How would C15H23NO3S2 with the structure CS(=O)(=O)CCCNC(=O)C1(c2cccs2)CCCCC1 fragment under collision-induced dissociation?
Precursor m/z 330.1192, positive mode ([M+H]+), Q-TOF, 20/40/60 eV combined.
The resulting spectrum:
>30%: 97.0112, 165.0738. 5-30%: 81.0704, 138.0586, 330.1196. <5%: 123.0268.
CCS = 172.0
